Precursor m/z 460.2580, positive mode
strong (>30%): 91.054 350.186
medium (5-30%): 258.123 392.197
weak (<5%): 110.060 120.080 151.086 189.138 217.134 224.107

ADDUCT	[M+H-H2O]+
CANDIDATE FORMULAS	C28H38ClF2NO (+0.6 ppm), C28H35N3O4 (-3.1 ppm), C19H37FN7O4P (-3.3 ppm); 61 CHNOPSFCl formulas within 5 ppm
FORMULA	C28H35N3O4
FRAGMENTS	392.197 C23H26N3O3+, 350.186 C21H24N3O2+, 258.123 C14H16N3O2+, 91.054 C7H7+
CLASS	Benzoic acids and derivatives
SMILES	COc1ccc(C(=O)N(C2CCCC2)C2(C(=O)NCc3ccccc3)CCN(C(C)=O)CC2)cc1
NAME	1-ACETYL-N-BENZYL-4-(N-CYCLOPENTYL4-METHOXYBENZAMIDO)PIPERIDINE-4-CARBOXAMIDE
INSTRUMENT	Orbitrap ID-X
COLLISION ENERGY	NCE 45
